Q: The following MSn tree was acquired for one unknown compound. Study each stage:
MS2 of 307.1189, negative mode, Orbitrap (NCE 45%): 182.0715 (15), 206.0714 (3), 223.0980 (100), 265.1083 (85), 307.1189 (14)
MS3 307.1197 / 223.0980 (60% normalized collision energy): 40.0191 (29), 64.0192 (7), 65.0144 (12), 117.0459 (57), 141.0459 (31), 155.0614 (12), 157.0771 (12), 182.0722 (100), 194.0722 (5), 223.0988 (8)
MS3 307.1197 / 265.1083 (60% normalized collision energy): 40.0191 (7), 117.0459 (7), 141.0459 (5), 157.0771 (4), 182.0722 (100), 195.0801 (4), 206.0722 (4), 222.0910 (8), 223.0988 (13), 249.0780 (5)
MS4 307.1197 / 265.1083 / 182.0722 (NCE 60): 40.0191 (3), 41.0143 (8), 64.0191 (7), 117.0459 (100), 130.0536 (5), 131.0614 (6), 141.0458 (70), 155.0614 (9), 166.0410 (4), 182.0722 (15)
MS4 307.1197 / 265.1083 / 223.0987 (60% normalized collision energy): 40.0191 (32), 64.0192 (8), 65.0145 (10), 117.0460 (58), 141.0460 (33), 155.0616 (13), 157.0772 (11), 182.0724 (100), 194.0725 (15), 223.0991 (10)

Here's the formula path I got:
C17H15N4O2-, minus C4H4O2 gives C13H11N4-
C17H15N4O2-, minus C2H2O gives C15H13N4O-, minus C2H2O gives C13H11N4-
- PRECURSOR_TYPE: [M-H]-
- What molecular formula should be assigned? C17H16N4O2
- Any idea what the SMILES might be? CC(=O)Nc1cc(NC(C)=O)cc(-c2nc3ccccc3[nH]2)c1
